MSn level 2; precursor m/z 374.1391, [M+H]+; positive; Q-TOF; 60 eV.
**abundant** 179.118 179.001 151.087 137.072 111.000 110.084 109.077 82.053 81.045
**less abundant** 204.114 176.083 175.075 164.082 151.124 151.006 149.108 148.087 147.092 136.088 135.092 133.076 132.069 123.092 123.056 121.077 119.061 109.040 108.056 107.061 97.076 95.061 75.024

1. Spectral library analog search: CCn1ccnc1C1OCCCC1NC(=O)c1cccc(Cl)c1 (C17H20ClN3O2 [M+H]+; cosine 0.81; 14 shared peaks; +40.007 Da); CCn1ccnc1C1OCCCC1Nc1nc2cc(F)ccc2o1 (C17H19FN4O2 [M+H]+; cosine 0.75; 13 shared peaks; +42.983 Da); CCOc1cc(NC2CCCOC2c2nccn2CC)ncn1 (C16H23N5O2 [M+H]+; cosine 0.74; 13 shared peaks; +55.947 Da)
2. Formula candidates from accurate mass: C12H24FN3O7S (-0.2 ppm), C18H20ClN5O2 (+3.4 ppm), C13H20FN7O3S (-3.8 ppm), C10H21F2N7O4S (-6.9 ppm); 94 CHNOPSFCl formulas within 10 ppm
3. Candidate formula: C18H20ClN5O2
4. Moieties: benzene ring; imidazole; aryl chloride
5. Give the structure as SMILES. CCn1ccnc1C1OCCCC1Nc1nc(-c2cccc(Cl)c2)no1
